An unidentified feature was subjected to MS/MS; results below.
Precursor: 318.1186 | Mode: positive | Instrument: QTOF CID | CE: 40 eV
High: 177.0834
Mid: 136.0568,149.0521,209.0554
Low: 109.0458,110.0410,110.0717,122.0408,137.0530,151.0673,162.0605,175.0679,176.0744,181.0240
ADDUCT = [M+H]+
FORMULA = C15H16FN5S
SMILES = CCn1c(CSc2nncn2C2CC2)nc2cc(F)ccc21
